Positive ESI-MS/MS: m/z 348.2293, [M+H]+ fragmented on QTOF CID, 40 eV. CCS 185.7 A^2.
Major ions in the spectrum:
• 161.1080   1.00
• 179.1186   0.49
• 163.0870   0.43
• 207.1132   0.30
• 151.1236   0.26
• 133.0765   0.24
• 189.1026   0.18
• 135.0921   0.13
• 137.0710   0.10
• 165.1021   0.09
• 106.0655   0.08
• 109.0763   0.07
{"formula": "C19H29N3O3", "rdbe": "7", "groups": "amide, methoxy, pyrazole", "smiles": "CCn1cc(C(=O)NC2C3CCCC3C2OC)c(C2CCOCC2)n1"}
